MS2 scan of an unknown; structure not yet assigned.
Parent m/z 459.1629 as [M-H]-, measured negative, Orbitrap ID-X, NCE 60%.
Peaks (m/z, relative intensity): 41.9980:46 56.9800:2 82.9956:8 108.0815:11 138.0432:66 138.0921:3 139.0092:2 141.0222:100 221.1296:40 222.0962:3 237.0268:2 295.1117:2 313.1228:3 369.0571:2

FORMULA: C23H29ClN4O2S
SMILES: Cc1ncc(Cl)cc1NCc1ccc(C(=O)NC(CC2CCCC2)C(=O)NC2CC2)s1
